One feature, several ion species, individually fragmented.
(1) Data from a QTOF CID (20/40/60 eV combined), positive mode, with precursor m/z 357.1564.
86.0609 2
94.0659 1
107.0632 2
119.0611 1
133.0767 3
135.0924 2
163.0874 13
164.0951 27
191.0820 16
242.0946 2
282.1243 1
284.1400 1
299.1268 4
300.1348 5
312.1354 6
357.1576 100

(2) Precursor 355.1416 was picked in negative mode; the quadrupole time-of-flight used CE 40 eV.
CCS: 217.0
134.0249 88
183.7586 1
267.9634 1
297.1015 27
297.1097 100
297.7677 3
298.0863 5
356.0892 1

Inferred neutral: 356.1491 from 357.1564 as [M+H]+, 356.1489 from 355.1416 as [M-H]-
FORMULA: C18H20N4O4
FRAGMENTS: from the [M+H]+ precursor, 312.1354 C17H18N3O3+, 300.1348 C16H18N3O3+, 191.0820 C10H11N2O2+, 164.0951 C9H12N2O+, 163.0874 C9H11N2O+
SMILES: c1c(C(=O)Nc2ccc(OCC(N)=O)cc2)cncc1N1CCOCC1
